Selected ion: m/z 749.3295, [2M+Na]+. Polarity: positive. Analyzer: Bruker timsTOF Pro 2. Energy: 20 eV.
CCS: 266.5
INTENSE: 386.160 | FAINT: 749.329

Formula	C20H21N5O2
Fragments	386.160 C20H21N5NaO2+
